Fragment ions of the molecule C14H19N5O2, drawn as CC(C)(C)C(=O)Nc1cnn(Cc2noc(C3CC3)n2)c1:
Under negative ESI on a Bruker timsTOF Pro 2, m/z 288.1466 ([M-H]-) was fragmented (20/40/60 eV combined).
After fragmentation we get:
# ≤ 5 %
150.0666 150.0705 166.0965
# 5–30 %
107.0363 108.0206 190.0370 193.1094 231.0762 261.1360
# > 30 %
109.0410 175.0618 288.1468
